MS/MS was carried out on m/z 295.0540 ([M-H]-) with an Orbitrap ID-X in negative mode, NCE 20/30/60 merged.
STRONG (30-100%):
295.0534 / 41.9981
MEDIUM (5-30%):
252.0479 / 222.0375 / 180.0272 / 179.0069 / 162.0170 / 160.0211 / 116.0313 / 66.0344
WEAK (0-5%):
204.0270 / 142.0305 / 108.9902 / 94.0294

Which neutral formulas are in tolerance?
C8H16N4O4S2 (-0.1 ppm), C6H16ClF2N4O3P (-1.3 ppm), C10H11F3N2O5 (-2.5 ppm), C14H6F2N6 (-3.1 ppm), C9H12N8S2 (-4.6 ppm); 31 CHNOPSFCl formulas within 5 ppm
What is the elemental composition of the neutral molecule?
C10H11F3N2O5
Assign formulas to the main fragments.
252.0479 C9H9F3NO4-; 179.0069 C5H2F3N2O2-; 41.9981 CNO-
Rings/DBs:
5
Can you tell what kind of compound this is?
Nucleosides, nucleotides, and analogues > Pyrimidine nucleosides > Pyrimidine 2-deoxyribonucleosides
Q: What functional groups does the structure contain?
alcohol; pyrimidine; trifluoromethyl
Connectivity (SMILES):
O=c1[nH]c(=O)n(C2CC(O)C(CO)O2)cc1C(F)(F)F
Title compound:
Trifluridine
